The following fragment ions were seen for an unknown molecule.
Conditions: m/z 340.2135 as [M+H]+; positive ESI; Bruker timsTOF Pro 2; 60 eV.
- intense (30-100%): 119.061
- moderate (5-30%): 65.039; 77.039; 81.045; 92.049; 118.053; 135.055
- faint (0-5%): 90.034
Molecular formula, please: C19H25N5O
Structural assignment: C#CCn1cc(CN(C)C(=O)c2cc(C3CC3)n(C(C)(C)C)n2)cn1
